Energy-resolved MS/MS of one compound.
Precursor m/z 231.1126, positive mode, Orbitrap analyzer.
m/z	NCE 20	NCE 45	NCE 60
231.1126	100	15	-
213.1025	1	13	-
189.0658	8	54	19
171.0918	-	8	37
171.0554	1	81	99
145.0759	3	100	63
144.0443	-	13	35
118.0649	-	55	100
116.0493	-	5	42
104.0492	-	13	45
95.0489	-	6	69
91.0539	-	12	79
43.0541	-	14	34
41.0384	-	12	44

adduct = [M+H]+
formula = C13H14N2O2
smiles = CC(C)c1nn(-c2ccccc2)cc1C(=O)O
